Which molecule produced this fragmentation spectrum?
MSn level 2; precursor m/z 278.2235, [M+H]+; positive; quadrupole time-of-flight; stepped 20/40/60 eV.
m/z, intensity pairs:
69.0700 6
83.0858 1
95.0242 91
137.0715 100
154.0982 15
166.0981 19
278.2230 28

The [M+H]+ assignment implies a neutral mass of 278.2235 - 1.0073 = 277.2162 Da.
Within 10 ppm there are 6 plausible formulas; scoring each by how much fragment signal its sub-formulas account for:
C13H28FN3O2 -1.2 ppm, 3%
C16H27N3O +2.9 ppm, 100%
C14H32NO2P -3.0 ppm, 3%
C9H24FN9 +8.5 ppm, 3%
Peak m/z 154.0982 is consistent with C7H12N3O+, a subformula of C16H27N3O but not of C9H24FN9.
Selected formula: C16H27N3O (error +2.9 ppm, RDBE 5).
Fragment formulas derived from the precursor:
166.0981 C8H12N3O+, loss of C8H16
154.0982 C7H12N3O+, loss of C9H16
137.0715 C7H9N2O+, loss of C9H19N
95.0242 C4H3N2O+, loss of C12H25N
69.0700 C5H9+, loss of C11H19N3O
Annotation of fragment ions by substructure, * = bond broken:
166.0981 *CN(*)C(=O)c1ccn(C(C)C)n1
154.0982 *N(*)C(=O)c1ccn(C(C)C)n1
137.0715 *C(=O)c1ccn(C(C)C)n1
95.0242 *C(=O)c1ccn(*)n1
The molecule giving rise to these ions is CC(C)C1CN(C(=O)c2ccn(C(C)C)n2)C1C(C)C (C16H27N3O).
